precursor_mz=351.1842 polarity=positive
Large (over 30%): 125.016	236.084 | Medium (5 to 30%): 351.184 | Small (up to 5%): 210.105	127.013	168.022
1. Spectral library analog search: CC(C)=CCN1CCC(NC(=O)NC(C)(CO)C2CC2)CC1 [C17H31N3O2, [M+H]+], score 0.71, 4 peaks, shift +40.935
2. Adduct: [M+H]+
3. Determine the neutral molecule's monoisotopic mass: 350.1761
4. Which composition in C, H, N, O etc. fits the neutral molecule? C19H27ClN2O2
5. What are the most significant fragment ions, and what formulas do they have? 236.084 C13H15ClNO+, 210.105 C12H17ClN+, 125.016 C7H6Cl+
6. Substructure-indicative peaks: 125.016 = chlorobenzyl
7. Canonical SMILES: O=C(NC1CCCOCC1)N(Cc1ccccc1Cl)C1CCCC1
8. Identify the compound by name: 3-[(2-chlorophenyl)methyl]-3-cyclopentyl-1-(oxepan-4-yl)urea
9. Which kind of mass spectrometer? Bruker timsTOF Pro 2
10. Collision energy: 20 eV
11. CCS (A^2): 182.5
